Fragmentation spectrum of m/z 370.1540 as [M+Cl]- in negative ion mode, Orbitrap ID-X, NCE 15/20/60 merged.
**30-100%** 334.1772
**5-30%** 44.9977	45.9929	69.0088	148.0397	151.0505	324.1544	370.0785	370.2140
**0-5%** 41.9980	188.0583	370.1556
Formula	C17H25N3O4
Smiles	OC(C)C1CCCN(C(C)C(=O)Nc2cccc([N+](=O)[O-])c2C)C1
